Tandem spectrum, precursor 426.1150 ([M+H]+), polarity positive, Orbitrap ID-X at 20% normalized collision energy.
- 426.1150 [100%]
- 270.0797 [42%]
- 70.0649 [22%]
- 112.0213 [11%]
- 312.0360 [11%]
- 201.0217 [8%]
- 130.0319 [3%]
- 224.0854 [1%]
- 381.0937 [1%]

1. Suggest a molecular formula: C18H23N3O5S2
2. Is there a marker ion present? 70.0649 = pyrrolinium (proline/pyrrolidine immonium)
3. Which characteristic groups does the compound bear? amide, methoxy, sulfonamide, benzene ring, pyrrolidine, thiazole
4. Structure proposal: c1cc(OC)c(OC)cc1S(=O)(=O)N1CCCC1C(=O)NCc1csc(C)n1
5. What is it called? 1-[(3,4-DIMETHOXYPHENYL)SULFONYL]-N-[(2-METHYL-1,3-THIAZOL-4-YL)METHYL]PROLINAMIDE
